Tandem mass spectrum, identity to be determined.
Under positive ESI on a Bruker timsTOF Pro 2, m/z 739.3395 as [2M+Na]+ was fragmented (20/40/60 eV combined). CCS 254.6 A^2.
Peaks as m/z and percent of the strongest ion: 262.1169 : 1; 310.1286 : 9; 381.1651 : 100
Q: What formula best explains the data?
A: C17H22N6O3
Q: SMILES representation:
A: CCNC(=O)N1CCC(NC(=O)CCc2nc(-c3ccccn3)no2)C1
